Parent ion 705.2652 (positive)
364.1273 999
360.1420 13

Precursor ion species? [2M+Na]+. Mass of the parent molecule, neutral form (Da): 341.1376. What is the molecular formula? C18H19N3O4. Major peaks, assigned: 364.1273 C18H19N3NaO4+. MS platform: Bruker timsTOF Pro 2. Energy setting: 40 eV. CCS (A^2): 247.5.
